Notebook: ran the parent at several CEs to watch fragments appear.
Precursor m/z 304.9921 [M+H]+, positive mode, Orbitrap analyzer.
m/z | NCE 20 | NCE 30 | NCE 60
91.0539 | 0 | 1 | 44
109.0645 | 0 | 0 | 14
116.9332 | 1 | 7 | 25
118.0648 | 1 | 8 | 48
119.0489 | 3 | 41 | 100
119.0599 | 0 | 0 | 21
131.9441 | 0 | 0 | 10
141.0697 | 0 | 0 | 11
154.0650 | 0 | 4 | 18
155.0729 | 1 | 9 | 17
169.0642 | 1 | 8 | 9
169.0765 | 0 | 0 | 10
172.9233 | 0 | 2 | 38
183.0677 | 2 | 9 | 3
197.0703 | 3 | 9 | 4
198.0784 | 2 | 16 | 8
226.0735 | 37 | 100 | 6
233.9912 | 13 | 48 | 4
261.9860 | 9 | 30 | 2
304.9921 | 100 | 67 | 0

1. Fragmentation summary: 226.0735 C13H10N2O2+; 198.0784 C12H10N2O+; 169.0765 C11H9N2+; 119.0599 C7H7N2+; 116.9332 C3H2Br+; 91.0539 C7H7+
2. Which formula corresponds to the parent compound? C13H9BrN2O2
3. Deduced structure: n1nc(-c2ccc(Br)o2)oc1-c1ccc(C)cc1
